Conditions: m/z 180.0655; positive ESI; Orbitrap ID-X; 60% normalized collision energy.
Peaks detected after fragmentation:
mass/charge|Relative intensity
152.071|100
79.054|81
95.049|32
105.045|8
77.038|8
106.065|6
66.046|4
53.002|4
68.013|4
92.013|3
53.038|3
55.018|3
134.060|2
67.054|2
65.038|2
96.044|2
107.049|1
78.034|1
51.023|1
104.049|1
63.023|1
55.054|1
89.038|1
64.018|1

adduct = [M+H]+
neutral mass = 179.0582
fragments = 152.071 C8H10NO2+, 106.065 C7H8N+, 92.013 C5H2NO+
formula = C9H9NO3
rdbe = 6
smiles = c12cc(C(=O)O)ncc1OCCC2
